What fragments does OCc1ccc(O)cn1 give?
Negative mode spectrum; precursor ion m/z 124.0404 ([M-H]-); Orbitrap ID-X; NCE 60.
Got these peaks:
41.003 = 10
50.003 = 9
51.024 = 95
52.019 = 29
64.019 = 30 [C4H2N-]
65.998 = 19
66.035 = 34 [C4H4N-]
78.034 = 18 [C5H4N-]
94.029 = 27 [C5H4NO-]
96.045 = 100 [C5H6NO-]
